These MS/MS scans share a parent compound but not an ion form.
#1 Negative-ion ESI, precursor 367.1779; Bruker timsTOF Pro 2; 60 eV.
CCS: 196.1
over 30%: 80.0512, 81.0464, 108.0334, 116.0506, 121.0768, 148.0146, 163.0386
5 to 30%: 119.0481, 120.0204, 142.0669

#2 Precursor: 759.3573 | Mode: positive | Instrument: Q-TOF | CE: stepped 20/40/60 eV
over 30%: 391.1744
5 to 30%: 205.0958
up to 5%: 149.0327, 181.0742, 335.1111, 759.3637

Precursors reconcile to 368.1852 from 367.1779 as [M-H]-, 368.1840 from 759.3573 as [2M+Na]+.
Formula: C20H24N4O3
Fragments: from the [2M+Na]+ precursor, 391.1744 C20H24N4NaO3+
Smiles: Cc1cc(C(=O)NC(Cc2c[nH]c3ccccc23)C(=O)O)nn1C(C)(C)C
